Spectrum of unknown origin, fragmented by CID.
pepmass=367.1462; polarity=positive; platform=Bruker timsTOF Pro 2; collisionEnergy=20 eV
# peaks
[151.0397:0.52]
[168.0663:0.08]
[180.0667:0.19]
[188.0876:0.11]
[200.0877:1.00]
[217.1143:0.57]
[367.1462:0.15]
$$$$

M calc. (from [M+H]+): 367.1462 - 1.0073 = 366.1389 Da
Of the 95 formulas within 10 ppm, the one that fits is C21H19FN2O3 (+2.6 ppm, RDBE 13).
Peak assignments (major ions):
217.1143 C13H14FN2+, loss of C8H6O3
200.0877 C13H11FN+, loss of C8H9NO3
188.0876 C12H11FN+, loss of C9H9NO3
180.0667 C9H10NO3+, loss of C12H10FN
168.0663 C8H10NO3+, loss of C13H10FN
151.0397 C8H7O3+, loss of C13H13FN2
Matched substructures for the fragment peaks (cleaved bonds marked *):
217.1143 *N1CC=C(c2c[nH]c3cc(F)ccc23)CC1
200.0877 *CC=C(CC*)c1c[nH]c2cc(F)ccc12
168.0663 *N(*)C(=O)c1ccc(OC)cc1O
151.0397 *C(=O)c1ccc(OC)cc1O
Pretty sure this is COc1ccc(C(=O)N2CC=C(c3c[nH]c4cc(F)ccc34)CC2)c(O)c1 - formula checks out as C21H19FN2O3.
